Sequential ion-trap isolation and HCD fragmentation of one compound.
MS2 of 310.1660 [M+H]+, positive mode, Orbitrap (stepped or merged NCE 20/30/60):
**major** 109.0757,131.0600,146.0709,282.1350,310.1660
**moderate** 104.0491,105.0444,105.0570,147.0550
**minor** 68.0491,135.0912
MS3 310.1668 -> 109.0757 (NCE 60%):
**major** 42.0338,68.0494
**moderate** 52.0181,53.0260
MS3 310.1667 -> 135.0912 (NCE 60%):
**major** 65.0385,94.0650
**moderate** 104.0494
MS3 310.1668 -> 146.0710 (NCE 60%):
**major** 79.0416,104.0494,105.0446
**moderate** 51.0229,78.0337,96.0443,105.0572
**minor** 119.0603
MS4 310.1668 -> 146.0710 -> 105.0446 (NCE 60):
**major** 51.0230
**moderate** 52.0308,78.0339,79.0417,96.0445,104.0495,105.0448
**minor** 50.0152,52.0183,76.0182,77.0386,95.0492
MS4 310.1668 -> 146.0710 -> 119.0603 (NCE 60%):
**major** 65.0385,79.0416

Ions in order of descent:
C17H20N5O+ -(C11H11N3O)-> C6H9N2+
C17H20N5O+ -(C9H12N2O)-> C8H8N3+ -(C2H3N)-> C6H5N2+
C17H20N5O+ -(C9H12N2O)-> C8H8N3+ -(CHN)-> C7H7N2+
Question: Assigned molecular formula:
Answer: C17H19N5O
Question: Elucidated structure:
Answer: Cc1nn(C)cc1Cc1nc(C2(c3ccncc3)CCC2)no1
